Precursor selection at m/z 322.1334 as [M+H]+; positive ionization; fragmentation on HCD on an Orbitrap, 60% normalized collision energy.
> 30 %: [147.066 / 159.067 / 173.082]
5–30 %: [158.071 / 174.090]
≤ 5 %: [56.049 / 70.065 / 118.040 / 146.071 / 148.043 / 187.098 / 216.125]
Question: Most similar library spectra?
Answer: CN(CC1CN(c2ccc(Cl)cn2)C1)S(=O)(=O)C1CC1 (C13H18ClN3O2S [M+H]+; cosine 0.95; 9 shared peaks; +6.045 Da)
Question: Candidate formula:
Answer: C14H19N5O2S
Question: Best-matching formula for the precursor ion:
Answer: C14H20N5O2S+
Question: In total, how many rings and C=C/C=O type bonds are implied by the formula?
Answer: 8
Question: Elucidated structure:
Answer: CN(CC1CN(c2ncnc3[nH]ccc23)C1)S(=O)(=O)C1CC1
